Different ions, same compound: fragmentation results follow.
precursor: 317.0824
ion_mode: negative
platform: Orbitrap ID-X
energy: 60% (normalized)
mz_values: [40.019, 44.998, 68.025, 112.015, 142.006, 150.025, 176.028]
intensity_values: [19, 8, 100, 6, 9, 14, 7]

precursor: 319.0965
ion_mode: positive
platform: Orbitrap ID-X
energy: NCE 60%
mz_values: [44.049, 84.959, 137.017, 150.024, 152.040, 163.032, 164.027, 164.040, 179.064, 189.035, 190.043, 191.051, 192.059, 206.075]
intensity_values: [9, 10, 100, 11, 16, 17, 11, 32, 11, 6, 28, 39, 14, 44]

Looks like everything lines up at 318.0897 from 317.0824 as [M-H]-, 318.0892 from 319.0965 as [M+H]+ neutral.
Formula	C13H14N6O2S
Fragments	from the [M-H]- precursor, 176.028 C8H6N3S-; 150.025 C7H6N2S-; 68.025 C2H2N3-; 44.998 CHO2-; 40.019 C2H2N-
Smiles	CCc1cc2c(NCCn3cc(C(=O)O)nn3)ncnc2s1
